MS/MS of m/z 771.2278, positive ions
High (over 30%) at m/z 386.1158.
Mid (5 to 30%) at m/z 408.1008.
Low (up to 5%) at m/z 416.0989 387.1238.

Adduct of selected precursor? [2M+H]+. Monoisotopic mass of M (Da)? 385.1096. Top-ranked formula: C19H19N3O4S. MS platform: Bruker timsTOF Pro 2. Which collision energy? 20 eV. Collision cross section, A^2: 280.7.
